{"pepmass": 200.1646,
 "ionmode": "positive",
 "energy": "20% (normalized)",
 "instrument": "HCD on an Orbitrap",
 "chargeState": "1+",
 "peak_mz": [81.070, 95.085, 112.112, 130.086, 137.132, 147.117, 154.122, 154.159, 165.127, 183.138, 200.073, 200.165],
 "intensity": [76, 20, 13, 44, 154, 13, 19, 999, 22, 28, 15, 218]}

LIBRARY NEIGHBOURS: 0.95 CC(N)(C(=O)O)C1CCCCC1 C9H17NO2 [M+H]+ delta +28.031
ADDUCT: [M+H]+
CANDIDATE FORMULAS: C11H21NO2 (+0.5 ppm)
FORMULA: C11H21NO2
SMILES: CC1CCC(C(C)C)C(N)(C(=O)O)C1
